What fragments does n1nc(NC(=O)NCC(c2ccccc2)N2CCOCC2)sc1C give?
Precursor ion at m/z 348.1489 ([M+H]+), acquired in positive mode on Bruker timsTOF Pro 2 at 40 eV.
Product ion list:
# abundant [above 30% of base peak]
88.0758 [C4H10NO+] 120.0809 [C8H10N+] 128.0499 [C9H6N+] 142.0074 [C4H4N3OS+] 146.0606 [C9H8NO+]
# less abundant [5-30%]
116.0282 [C3H6N3S+] 233.1278 [C13H17N2O2+]
# low abundance [below 5%]
70.0650 [C4H8N+] 99.0012 [C3H3N2S+] 103.0561 114.0542
Ion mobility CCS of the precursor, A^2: 181.1
